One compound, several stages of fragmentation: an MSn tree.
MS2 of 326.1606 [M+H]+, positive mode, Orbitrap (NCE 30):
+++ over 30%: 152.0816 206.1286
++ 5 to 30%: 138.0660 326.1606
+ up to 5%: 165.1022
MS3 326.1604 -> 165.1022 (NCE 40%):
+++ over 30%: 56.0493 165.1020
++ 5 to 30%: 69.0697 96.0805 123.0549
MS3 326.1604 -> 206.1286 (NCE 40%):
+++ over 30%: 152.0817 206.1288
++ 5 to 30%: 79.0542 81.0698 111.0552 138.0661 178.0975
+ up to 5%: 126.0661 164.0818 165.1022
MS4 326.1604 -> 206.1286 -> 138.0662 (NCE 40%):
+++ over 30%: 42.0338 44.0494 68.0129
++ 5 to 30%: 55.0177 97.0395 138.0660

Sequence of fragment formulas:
C17H20N5O2+ -(C8H7N3O)-> C9H13N2O+
C17H20N5O2+ -(C6H4N2O)-> C11H16N3O+ -(C5H8)-> C6H8N3O+
1. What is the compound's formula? C17H19N5O2
2. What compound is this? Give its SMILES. COc1cc(N2CCCC(COc3cc(C#N)ccn3)C2)ncn1
